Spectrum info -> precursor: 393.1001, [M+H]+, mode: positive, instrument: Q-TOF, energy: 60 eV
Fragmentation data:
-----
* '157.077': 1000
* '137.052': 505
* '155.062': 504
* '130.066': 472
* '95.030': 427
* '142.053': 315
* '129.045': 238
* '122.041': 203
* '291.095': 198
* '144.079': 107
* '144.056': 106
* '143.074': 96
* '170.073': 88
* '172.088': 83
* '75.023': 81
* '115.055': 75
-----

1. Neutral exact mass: 392.0921
2. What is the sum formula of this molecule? C20H13FN4O4
3. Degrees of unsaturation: 16
4. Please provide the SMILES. O=C1CCC2(C(=O)O)N1c1ccccc1-c1nc(=O)c(-c3ccc(F)cc3)nn12
